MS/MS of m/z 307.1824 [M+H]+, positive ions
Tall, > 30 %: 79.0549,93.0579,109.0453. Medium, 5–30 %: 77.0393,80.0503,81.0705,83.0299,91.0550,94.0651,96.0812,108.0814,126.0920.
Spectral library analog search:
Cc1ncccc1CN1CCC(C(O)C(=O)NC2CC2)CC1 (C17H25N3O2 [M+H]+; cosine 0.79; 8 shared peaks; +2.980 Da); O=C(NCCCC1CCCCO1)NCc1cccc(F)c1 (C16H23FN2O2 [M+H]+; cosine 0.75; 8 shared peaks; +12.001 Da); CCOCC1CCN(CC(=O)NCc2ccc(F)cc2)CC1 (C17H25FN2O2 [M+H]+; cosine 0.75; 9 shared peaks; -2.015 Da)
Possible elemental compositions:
C14H24F2N2O3 (-1.2 ppm), C17H23FN2O2 (+2.5 ppm), C12H24ClFN6 (+5.3 ppm), C20H22N2O (+6.2 ppm), C12H23F5N2O (+6.8 ppm); 17 CHNOPSFCl formulas within 10 ppm
Molecular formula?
C17H23FN2O2
The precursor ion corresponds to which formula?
C17H24FN2O2+
Loss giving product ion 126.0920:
C10H12FNO
Rings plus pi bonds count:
7
Which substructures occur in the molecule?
amide, alcohol, tertiary amine, benzene ring, pyrrolidine, aryl fluoride
Structure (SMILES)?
c1cc(F)cc(CN(CC)C(=O)CN2CC(O)C3(CC3)C2)c1
MS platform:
Bruker timsTOF Pro 2
Which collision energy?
60 eV
CCS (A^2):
176.1
